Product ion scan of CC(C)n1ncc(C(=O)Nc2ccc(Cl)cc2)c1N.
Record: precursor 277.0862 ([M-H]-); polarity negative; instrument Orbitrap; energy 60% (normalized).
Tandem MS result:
# m/z, rel_int
40.0188, 6
41.0141, 9
41.9981, 6
52.0188, 5
64.0061, 19
65.0140, 22
65.9980, 33
67.0297, 3
81.0328, 3
82.0405, 100
83.0609, 24
107.0609, 3
108.0198, 6
126.0110, 65
190.0168, 2
233.0229, 4
